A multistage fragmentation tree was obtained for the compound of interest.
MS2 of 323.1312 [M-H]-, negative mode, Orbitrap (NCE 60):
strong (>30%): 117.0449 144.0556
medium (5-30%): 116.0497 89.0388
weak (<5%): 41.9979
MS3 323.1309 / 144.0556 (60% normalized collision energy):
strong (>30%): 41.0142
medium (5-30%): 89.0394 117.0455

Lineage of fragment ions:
C18H16FN4O-, minus C10H10FNO gives C8H6N3-
MolecularFormula:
C18H17FN4O
Inferred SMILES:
c1(C(=O)NCCn2cc(-c3ccccc3)nn2)cccc(C)c1F
